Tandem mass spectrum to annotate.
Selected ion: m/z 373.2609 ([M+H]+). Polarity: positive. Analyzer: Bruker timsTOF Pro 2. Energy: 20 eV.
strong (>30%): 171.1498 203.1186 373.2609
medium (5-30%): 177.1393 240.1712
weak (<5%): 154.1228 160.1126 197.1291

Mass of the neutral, [M+H]+ basis: 373.2609 - 1.0073 = 372.2536 Da
Against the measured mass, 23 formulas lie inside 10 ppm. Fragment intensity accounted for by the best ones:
C18H33FN4O3 -0.1 ppm, 46%
C21H32N4O2 +2.9 ppm, 100%
C11H30F2N10O2 +4.0 ppm, 85%
C16H33ClN8 +5.2 ppm, 78%
In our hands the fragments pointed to C21H32N4O2: +2.9 ppm, RDBE 8.
Fragments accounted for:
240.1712 C12H22N3O2+, loss of C9H11N
203.1186 C12H15N2O+, loss of C9H18N2O
177.1393 C11H17N2+, loss of C10H16N2O2
171.1498 C9H19N2O+, loss of C12H14N2O
160.1126 C11H14N+, loss of C10H19N3O2
In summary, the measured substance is CC(C)C(=O)N1CCC(NC(=O)NCCN2c3ccccc3CC2C)CC1, of composition C21H32N4O2.
